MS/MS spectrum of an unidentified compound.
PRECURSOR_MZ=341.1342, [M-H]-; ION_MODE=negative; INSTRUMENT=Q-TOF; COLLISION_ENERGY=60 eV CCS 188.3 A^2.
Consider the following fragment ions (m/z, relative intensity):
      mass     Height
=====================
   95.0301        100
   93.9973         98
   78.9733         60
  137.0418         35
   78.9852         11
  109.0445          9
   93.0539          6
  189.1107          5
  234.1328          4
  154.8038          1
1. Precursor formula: C16H22FN2O3S-
2. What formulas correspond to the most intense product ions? 137.0418 C8H6FO-; 95.0301 C6H4F-; 93.9973 CH4NO2S-; 78.9852 CH3O2S-; 78.9733 HNO2S-
3. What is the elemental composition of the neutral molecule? C16H23FN2O3S
4. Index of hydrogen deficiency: 6
5. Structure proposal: CS(=O)(=O)NCCC(=O)NC(c1ccc(F)cc1)C1CCCC1
